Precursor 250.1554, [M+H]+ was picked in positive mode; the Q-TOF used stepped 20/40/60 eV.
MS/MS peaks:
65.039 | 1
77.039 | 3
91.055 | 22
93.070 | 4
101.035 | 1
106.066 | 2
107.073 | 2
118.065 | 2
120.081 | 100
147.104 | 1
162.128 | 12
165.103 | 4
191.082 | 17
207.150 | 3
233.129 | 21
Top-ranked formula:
C13H19N3O2
What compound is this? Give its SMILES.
Cc1ccccc1N(CC(=O)NC(N)=O)C(C)C
